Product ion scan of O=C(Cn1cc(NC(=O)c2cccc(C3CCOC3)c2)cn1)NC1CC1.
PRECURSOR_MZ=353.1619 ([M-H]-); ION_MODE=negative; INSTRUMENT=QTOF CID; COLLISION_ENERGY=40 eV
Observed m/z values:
m/z (Th),height,label
255.1017,100,
243.1143,57,
108.0209,47,C4H2N3O-
216.1034,13,
228.0907,13,C13H12N2O2-
353.1623,12,C19H21N4O3-
214.0871,9,
147.0815,8,C10H11O-
CCS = 197.7
